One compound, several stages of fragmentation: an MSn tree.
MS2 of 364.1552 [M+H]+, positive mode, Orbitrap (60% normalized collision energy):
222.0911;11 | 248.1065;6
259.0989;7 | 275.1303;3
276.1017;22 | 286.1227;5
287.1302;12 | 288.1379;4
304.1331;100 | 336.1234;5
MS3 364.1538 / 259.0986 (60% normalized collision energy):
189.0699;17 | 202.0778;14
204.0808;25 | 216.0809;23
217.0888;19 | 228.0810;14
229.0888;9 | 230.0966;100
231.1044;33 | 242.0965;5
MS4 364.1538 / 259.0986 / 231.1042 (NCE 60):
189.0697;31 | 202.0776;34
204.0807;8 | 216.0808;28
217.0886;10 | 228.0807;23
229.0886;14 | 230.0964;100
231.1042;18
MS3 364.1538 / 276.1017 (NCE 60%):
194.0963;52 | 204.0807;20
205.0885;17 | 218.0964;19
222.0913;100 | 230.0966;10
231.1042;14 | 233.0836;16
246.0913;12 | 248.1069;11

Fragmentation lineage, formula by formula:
C22H22NO4+, minus C4H9O3 gives C18H13NO+, minus CO gives C17H13N+
C22H22NO4+, minus C4H8O2 gives C18H14NO2+
{"formula": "C22H21NO4", "smiles": "COC(=O)C(O)c1c(C)nc2ccccc2c1-c1ccc2c(c1)CCCO2", "name": "methyl 2-(4-(chroman-6-yl)-2-methylquinolin-3-yl)-2-hydroxyacetate"}
